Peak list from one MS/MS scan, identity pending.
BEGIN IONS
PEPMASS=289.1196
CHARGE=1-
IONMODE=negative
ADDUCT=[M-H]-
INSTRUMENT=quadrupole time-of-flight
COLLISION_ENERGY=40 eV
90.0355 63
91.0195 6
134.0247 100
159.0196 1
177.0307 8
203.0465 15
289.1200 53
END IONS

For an [M-H]- ion, the uncharged species has mass 289.1196 + 1.0073 = 290.1269 Da.
Got 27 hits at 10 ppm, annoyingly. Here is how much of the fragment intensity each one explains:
C15H18N2O4 +0.8 ppm, 100%
C8H18N8O2S -1.6 ppm, 99%
C9H19N6O3P +4.3 ppm, 96%
C13H15FN6O -7.8 ppm, 96%
Tied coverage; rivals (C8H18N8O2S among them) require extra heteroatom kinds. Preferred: C15H18N2O4, +0.8 ppm, RDBE 8.
Main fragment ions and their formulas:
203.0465 C10H7N2O3-, loss of C5H10O
177.0307 C8H5N2O3-, loss of C7H12O
134.0247 C7H4NO2-, loss of C8H13NO2
90.0355 C6H4N-, loss of C9H13NO4
Pretty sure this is CC1(C)CC(NC(=O)c2cccc3oc(=O)[nH]c23)CCO1 - formula checks out as C15H18N2O4.
